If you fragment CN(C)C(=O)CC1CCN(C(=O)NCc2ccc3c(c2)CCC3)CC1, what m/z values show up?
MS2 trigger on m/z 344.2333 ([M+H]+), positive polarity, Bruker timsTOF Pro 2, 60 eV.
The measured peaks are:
72.045 = 32 (C3H6NO+), 82.065 = 32 (C5H8N+), 83.049 = 4 (C5H7O+), 89.039 = 5 (C7H5+), 91.055 = 64 (C7H7+), 103.055 = 3 (C8H7+), 115.055 = 19 (C9H7+), 116.050 = 41 (C8H6N+), 116.063 = 35 (C9H8+), 126.092 = 10 (C7H12NO+), 128.063 = 5 (C10H8+), 129.071 = 16 (C10H9+), 131.086 = 100 (C10H11+), 144.045 = 13 (C9H6NO+), 154.123 = 4 (C9H16NO+)
